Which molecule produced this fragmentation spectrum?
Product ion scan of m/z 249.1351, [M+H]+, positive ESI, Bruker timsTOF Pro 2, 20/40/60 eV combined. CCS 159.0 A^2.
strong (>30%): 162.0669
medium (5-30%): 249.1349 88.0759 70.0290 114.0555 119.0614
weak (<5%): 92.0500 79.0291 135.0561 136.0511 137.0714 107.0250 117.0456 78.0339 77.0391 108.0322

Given [M+H]+, one obtains M = 249.1351 - 1.0073 = 248.1278 Da.
We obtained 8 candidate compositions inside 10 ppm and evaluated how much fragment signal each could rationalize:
C12H16N4O2 +2.0 ppm, 100%
C10H21N2O3P -4.7 ppm, 83%
C7H17ClN8 +5.5 ppm, 85%
Annotation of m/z 114.0555 as C5H8NO2+ requires C12H16N4O2; C7H17ClN8 cannot supply it.
Formula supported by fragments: C12H16N4O2, +2.0 ppm, RDBE 7.
Working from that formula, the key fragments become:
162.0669 C8H8N3O+, loss of morpholine (C4H9NO)
119.0614 C7H7N2+, loss of C5H10N2O2
114.0555 C5H8NO2+, loss of C7H9N3
88.0759 C4H10NO+, loss of C8H7N3O
70.0290 C3H4NO+, loss of C9H13N3O
Match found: C12H16N4O2 / O=C(Nc1ccc(C2CC2)nn1)N1CCOCC1
